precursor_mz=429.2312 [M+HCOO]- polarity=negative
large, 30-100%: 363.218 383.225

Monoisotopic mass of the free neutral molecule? 384.2325. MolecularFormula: C22H29FN4O. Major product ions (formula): 383.225 C22H28FN4O-; 363.218 C22H27N4O-. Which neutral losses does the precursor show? CH2O2 (formic acid from the adduct) to 383.225. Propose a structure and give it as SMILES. Cn1nccc1CN1CC(F)CC1CNC(=O)C1CCC(c2ccccc2)C1. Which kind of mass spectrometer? Bruker timsTOF Pro 2. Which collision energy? 20 eV. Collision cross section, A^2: 209.8.
